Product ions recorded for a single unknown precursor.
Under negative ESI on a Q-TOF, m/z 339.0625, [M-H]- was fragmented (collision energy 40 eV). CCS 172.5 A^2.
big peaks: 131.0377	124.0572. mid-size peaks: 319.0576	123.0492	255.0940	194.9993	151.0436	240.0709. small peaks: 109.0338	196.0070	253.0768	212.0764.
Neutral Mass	340.0693
Precursor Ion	C15H13F2N2O3S-
Fragments	319.0576 C15H12FN2O3S-, 196.0070 C8H6NO3S-, 131.0377 C8H5NO-, 124.0572 C7H7FN-
Neutral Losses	FH (hydrogen fluoride) to 319.0576
Formula	C15H14F2N2O3S
Rdbe	9
Groups	amide, aniline nitrogen, sulfonamide, benzene ring, aryl fluoride
Smiles	CC(=O)Nc1cc(S(=O)(=O)Nc2ccc(F)c(C)c2)ccc1F
